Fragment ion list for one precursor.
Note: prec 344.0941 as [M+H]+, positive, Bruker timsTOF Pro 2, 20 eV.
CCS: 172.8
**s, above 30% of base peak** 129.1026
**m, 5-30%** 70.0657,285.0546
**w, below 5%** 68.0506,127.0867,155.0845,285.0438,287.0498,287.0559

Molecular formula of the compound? C15H19Cl2N3O2
In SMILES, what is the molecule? CNC(=O)C1CCCN1C(=O)NCCc1cc(Cl)cc(Cl)c1
